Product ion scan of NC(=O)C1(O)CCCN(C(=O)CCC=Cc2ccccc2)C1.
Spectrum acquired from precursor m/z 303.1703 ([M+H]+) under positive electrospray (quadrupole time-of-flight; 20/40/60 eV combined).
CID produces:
30-100%: m/z 100.0765 / 117.0709 / 145.0981 / 303.1714
5-30%: m/z 84.0818 / 91.0552 / 110.0607 / 115.0550 / 127.0875 / 258.1495
0-5%: m/z 116.0717 / 131.0865
